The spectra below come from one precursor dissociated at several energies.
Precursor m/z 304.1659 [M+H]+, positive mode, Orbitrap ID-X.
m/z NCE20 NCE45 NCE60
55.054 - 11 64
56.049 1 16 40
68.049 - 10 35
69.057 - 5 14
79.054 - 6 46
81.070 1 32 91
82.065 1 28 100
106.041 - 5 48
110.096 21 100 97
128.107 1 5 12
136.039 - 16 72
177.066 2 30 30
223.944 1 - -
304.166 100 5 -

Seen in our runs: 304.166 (C16H22N3O3+) tops the low-energy scan, 82.065 (C5H8N+) tops the high-energy scan.
- Which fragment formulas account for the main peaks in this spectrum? 177.066 C9H9N2O2+, 136.039 C7H6NO2+, 110.096 C7H12N+, 106.041 C7H6O+, 82.065 C5H8N+, 81.070 C6H9+, 79.054 C6H7+, 69.057 C4H7N+
- Composition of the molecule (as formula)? C16H21N3O3
- Structure, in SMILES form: CN(C(=O)Cc1ccc([N+](=O)[O-])cc1)C1CN2CCC1CC2
